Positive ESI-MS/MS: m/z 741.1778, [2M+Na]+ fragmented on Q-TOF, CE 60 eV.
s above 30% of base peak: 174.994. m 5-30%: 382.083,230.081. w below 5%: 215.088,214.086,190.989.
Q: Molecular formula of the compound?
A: C17H17N3O4S
Q: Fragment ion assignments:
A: 382.083 C17H17N3NaO4S+
Q: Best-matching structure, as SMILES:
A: c1(OCC)cc(-c2nonc2NC(=O)c2cccs2)ccc1OCC
